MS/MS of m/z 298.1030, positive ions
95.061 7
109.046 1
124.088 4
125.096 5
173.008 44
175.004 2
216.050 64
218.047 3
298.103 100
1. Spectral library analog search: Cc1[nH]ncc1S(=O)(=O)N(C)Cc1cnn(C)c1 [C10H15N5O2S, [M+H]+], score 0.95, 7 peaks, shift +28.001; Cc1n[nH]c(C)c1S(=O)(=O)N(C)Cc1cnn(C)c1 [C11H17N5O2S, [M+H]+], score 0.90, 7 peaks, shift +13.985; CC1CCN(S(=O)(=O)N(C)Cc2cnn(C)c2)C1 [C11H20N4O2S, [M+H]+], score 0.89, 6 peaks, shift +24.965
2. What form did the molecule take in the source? [M+H]+
3. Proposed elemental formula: C13H16FN3O2S
4. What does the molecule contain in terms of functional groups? sulfonamide; benzene ring; pyrazole; aryl fluoride
5. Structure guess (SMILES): Cc1ccc(F)c(S(=O)(=O)N(C)Cc2cnn(C)c2)c1
6. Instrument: Bruker timsTOF Pro 2
7. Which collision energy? 20 eV
8. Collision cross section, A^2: 169.9
